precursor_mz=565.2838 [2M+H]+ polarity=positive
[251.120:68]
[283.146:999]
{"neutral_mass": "282.1380", "formula": "C14H19FN2O3", "instrument": "Bruker timsTOF Pro 2", "collision_energy": "20 eV", "ccs": "215.3"}
